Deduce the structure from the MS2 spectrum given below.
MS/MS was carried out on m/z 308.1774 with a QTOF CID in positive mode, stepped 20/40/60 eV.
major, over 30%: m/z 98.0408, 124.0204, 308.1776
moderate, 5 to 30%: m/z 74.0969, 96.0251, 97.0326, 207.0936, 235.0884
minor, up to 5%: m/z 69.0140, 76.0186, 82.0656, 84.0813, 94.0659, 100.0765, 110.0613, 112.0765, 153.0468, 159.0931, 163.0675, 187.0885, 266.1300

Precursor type [M+H]+; M(neutral) = 308.1774 - 1.0073 = 307.1701 Da.
10 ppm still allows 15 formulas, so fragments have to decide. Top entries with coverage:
C9H22FN9S -0.5 ppm, 96%
C16H22FN3O2 +1.7 ppm, 100%
C13H23F2N3O3 -2.0 ppm, 96%
C11H23ClFN7 +4.5 ppm, 87%
m/z 100.0765 unexplained by C9H22FN9S; explained by C16H22FN3O2 as C5H10NO+.
Best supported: C16H22FN3O2, mass error +1.7 ppm, RDBE 7.
Assign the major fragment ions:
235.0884 C12H12FN2O2+, loss of C4H11N
207.0936 C11H12FN2O+, loss of C5H11NO
124.0204 C6H3FNO+, loss of C10H20N2O
98.0408 C5H5FN+, loss of C11H18N2O2
96.0251 C5H3FN+, loss of C11H20N2O2
Structural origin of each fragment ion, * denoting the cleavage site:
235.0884 *C(=O)C1CCCN(C(=O)c2ccncc2F)C1
207.0936 *C1CCCN(C(=O)c2ccncc2F)C1
124.0204 *C(=O)c1ccncc1F
98.0408 *c1ccncc1F
The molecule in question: 1-(3-fluoropyridine-4-carbonyl)-N-methyl-N-(propan-2-yl)piperidine-3-carboxamide (C16H22FN3O2), SMILES CC(C)N(C)C(=O)C1CCCN(C(=O)c2ccncc2F)C1.
